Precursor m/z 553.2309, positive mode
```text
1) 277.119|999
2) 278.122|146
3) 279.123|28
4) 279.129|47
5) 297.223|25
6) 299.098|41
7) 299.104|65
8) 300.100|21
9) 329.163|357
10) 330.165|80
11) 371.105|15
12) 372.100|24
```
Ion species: [2M+H]+
Neutral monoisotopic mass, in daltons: 276.1110
Best-fit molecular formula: C14H16N2O4
Note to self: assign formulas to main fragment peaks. 277.119 C14H17N2O4+
Instrument: Bruker timsTOF Pro 2
CE: 20 eV
Collision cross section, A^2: 225.3
